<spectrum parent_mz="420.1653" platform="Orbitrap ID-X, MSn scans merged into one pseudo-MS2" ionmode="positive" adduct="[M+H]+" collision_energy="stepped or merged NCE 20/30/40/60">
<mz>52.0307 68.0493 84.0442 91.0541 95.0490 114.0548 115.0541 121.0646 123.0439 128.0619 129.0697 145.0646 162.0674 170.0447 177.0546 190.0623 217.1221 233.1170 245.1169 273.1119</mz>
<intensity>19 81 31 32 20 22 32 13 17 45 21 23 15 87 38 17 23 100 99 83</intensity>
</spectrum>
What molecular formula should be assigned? C21H25NO8. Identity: EiM07-16978. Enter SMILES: CCCCc1cc(=O)oc2c(C)c(OCC(=O)NC(CCC(=O)O)C(=O)O)ccc12.
